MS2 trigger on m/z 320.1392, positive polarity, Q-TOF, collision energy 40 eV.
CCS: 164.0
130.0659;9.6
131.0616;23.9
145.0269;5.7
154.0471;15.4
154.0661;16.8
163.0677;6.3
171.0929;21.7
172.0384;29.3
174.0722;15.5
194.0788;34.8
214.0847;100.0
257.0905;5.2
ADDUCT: [M+H]+
FORMULA: C14H17F4N3O
SMILES: C(F)CNC(=O)NC1CCN(c2ccccc2C(F)(F)F)C1
